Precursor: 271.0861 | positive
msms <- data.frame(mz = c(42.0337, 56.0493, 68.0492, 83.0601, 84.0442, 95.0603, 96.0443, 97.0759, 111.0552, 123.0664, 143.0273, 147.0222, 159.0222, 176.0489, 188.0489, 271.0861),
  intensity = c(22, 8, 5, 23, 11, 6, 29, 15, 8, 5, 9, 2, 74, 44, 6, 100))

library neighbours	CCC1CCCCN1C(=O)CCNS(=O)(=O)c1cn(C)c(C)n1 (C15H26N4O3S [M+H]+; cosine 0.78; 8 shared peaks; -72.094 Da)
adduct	[M+H]+
neutral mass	270.0787
candidate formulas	C10H14N4O3S (+0.6 ppm), C10H11F5N2O (-1.2 ppm), C7H12F2N4O5 (+4.6 ppm); 15 CHNOPSFCl formulas within 5 ppm
formula	C10H14N4O3S
fragments	176.0489 C5H10N3O2S+, 159.0222 C5H7N2O2S+, 96.0443 C5H6NO+, 83.0601 C4H7N2+, 42.0337 C2H4N+
groups	sulfonamide, pyrazole
smiles	Cc1nn(C)cc1S(=O)(=O)NCc1ocnc1C
instrument	Orbitrap ID-X
collision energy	stepped or merged NCE 20/30/60
